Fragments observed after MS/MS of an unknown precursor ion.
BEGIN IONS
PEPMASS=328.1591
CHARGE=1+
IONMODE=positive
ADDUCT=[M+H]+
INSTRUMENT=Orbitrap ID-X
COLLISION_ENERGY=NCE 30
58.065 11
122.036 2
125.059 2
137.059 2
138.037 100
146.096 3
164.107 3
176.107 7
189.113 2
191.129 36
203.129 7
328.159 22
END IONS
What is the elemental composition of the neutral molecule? C17H21N5S
Which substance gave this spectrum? 2-[5-({4H,5H,6H-cyclopenta[d][1,3]thiazol-2-yl}methyl)-octahydropyrrolo[3,4-c]pyrrol-2-yl]pyrimidine
Structure, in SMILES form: c1cnc(N2CC3CN(Cc4nc5c(s4)CCC5)CC3C2)nc1
